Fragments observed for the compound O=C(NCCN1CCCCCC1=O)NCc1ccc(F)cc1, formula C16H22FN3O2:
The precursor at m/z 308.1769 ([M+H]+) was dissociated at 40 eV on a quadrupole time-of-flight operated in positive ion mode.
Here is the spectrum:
87.0566 5
99.0563 16
109.0458 16
112.1131 3
139.1238 4
140.1079 100
165.1029 8
183.1137 8
